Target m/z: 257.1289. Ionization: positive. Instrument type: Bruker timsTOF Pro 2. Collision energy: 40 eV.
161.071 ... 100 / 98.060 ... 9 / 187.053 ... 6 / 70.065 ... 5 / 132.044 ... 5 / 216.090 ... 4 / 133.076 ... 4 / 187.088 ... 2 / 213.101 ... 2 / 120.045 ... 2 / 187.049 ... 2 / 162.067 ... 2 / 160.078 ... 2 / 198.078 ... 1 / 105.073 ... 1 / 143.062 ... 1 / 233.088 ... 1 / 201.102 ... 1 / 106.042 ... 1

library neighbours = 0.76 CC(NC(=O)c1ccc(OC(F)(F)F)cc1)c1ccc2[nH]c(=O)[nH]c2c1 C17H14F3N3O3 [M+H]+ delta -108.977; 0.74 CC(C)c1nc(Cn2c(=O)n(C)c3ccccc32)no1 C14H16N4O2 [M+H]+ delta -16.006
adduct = [M+H-H2O]+
candidate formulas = C15H18N2O3 (+1.6 ppm), C12H22ClF3O (+3.9 ppm), C15H18F4 (-8.3 ppm); 18 CHNOPSFCl formulas within 10 ppm
formula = C15H18N2O3
fragments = 216.090 C12H12N2O2+; 161.071 C9H9N2O+; 133.076 C8H9N2+; 132.044 C8H6NO+; 98.060 C5H8NO+; 70.065 C4H8N+
smiles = C=CCOc1ccccc1C(=O)NCC1CCC(=O)N1
name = N-{[(2S)-5-oxopyrrolidin-2-yl]methyl}-2-(prop-2-en-1-yloxy)benzamide
